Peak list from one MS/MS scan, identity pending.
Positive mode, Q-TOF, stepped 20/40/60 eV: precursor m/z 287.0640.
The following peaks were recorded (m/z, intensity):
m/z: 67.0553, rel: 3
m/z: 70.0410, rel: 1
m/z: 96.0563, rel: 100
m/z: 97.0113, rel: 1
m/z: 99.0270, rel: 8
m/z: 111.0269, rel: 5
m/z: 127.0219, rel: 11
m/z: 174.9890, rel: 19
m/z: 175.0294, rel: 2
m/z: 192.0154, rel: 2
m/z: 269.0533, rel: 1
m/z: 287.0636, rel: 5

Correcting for [M+H]+, the parent compound comes out at 287.0640 - 1.0073 = 286.0567 Da.
Mass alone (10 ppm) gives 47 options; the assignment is C10H14N4O2S2, error +3.2 ppm, RDBE 6.
Can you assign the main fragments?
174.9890 C6H7O2S2+, loss of C4H8N4
111.0269 C6H7S+, loss of C4H8N4O2S
99.0270 C5H7S+, loss of C5H8N4O2S
96.0563 C4H6N3+, loss of C6H9NO2S2
Substructure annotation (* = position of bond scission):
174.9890 *S(=O)(=O)c1cc(C)c(C)s1
111.0269 *c1cc(C)c(C)s1
96.0563 *C(C)c1nc[nH]n1
Conclusion: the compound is Cc1cc(S(=O)(=O)NC(C)c2nc[nH]n2)sc1C, formula C10H14N4O2S2.
